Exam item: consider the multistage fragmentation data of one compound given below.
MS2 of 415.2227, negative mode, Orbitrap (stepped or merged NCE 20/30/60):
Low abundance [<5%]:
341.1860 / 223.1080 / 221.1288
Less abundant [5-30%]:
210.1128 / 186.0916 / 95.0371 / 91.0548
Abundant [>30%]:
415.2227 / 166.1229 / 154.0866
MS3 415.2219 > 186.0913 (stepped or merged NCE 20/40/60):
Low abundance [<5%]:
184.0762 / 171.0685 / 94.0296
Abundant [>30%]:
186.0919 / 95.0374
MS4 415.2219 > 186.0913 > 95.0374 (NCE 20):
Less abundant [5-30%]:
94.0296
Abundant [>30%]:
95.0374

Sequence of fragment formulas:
C23H31N2O5- -(C11H19NO4)-> C12H12NO- -(C7H7)-> C5H5NO-
Which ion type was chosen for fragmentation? [M-H]-
Composition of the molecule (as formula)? C23H32N2O5
SMILES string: C(CC(NC(C)C(=O)N1C(C(=O)O)CC2CCCC21)C(=O)OCC)c1ccccc1
Substance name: Ramipril (Altace)
